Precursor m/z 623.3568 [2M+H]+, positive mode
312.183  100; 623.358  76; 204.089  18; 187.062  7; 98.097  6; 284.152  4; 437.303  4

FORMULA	C17H21N5O
FRAGMENTS	312.183 C17H22N5O+, 204.089 C9H10N5O+, 187.062 C9H7N4O+
GROUPS	urea; benzene ring
SMILES	O=C(Nc1cnn(-c2ccccc2)n1)N1CCC1C1CCCC1
NAME	2-cyclopentyl-N-(2-phenyl-2H-1,2,3-triazol-4-yl)azetidine-1-carboxamide
INSTRUMENT	Bruker timsTOF Pro 2
COLLISION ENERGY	20/40/60 eV combined
CCS	240.1
